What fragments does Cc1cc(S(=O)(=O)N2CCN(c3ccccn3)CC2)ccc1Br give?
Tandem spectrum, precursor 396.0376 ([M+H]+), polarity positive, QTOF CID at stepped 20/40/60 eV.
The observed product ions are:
>30%:
95.0612 [C5H7N2+],396.0384 [C16H19BrN3O2S+]
5-30%:
78.0342 [C5H4N+],107.0613 [C6H7N2+],119.0611 [C7H7N2+],121.0770 [C7H9N2+],133.0770 [C8H9N2+]
<5%:
94.0532 [C5H6N2+]
